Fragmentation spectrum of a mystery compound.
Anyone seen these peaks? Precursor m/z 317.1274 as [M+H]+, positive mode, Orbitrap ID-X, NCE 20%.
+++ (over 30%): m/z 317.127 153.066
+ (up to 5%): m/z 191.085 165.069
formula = C12H20N4O4S
smiles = C(CN1CCN(S(C)(=O)=O)CC1)NC(=O)c1cc(C)on1
